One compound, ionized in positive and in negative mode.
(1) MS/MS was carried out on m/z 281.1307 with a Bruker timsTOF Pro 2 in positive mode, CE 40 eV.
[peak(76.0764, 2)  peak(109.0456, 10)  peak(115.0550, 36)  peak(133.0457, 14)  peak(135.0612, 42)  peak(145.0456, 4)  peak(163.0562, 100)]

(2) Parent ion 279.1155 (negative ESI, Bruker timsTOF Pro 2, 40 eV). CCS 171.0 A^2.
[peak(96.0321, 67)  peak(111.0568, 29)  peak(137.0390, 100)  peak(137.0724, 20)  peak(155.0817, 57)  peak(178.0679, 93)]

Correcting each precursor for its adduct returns 280.1234 from 281.1307 as [M+H]+; 280.1228 from 279.1155 as [M-H]-.
Formula: C14H17FN2O3
What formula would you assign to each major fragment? from the [M-H]- precursor, 178.0679 C10H9FNO-; 111.0568 C5H7N2O-
In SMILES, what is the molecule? CC(O)CNC(=O)NC(C)c1cc2cccc(F)c2o1
Name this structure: 1-[1-(7-fluoro-1-benzofuran-2-yl)ethyl]-3-[(2R)-2-hydroxypropyl]urea
